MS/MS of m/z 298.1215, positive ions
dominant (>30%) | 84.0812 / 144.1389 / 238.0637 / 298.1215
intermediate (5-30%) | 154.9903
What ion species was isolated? [M+H]+
What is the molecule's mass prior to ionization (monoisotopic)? 297.1132
Anyone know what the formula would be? C15H20ClNO3
Identify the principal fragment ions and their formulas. 238.0637 C12H13ClNO2+; 144.1389 C8H18NO+; 84.0812 C5H10N+
Which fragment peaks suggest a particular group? 84.0812 = tetrahydropyridinium (piperidine type)
SMILES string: CCCOC1CCCN(C(=O)c2cc(Cl)ccc2O)C1
Which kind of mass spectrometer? Bruker timsTOF Pro 2
Energy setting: 20 eV
Collision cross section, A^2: 166.6
